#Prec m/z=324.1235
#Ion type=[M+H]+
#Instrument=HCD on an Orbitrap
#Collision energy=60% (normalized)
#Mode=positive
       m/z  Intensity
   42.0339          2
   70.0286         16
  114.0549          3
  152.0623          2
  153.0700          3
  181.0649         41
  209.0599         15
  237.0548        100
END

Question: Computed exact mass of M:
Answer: 323.1158
Question: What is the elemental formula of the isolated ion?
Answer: C19H18NO4+
Question: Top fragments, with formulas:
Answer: 237.0548 C15H9O3+; 209.0599 C14H9O2+; 181.0649 C13H9O+; 70.0286 C3H4NO+
Question: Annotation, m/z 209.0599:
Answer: C14H9O2+
Question: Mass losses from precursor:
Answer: C4H9NO (morpholine) to 237.0548
Question: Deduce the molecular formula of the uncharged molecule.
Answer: C19H17NO4
Question: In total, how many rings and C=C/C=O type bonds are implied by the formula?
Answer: 12
Question: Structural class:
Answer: Phenylpropanoids and polyketides / 2-arylbenzofuran flavonoids
Question: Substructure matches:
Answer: amide, phenol, benzene ring, morpholine, furan
Question: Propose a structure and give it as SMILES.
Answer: O=C(c1c(-c2ccccc2)oc2ccc(O)cc12)N1CCOCC1
